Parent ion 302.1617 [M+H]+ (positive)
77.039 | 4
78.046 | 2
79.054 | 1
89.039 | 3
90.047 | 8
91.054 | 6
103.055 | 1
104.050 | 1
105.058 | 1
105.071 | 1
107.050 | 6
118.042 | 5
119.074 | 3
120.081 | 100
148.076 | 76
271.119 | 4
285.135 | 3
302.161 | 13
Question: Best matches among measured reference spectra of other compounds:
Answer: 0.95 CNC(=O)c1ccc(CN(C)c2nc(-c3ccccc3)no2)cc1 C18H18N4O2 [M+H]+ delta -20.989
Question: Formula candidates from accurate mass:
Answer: C9H25Cl2N7 (-1.4 ppm), C15H19N5O2 (+1.8 ppm), C12H20FN5O3 (-2.0 ppm), C8H24FN7S2 (+8.5 ppm); 23 CHNOPSFCl formulas within 10 ppm
Question: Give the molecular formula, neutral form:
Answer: C15H19N5O2
Question: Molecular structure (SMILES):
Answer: CCCc1nc(C(N)=O)nn1Cc1ccc(C(=O)NC)cc1
Question: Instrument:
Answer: Bruker timsTOF Pro 2
Question: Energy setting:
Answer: stepped 20/40/60 eV
Question: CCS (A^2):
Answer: 178.6
